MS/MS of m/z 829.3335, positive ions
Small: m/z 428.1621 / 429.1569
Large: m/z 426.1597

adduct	[2M+Na]+
formula	C21H23F2N3O3
instrument	Bruker timsTOF Pro 2
collision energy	20/40/60 eV combined
ccs	275.1
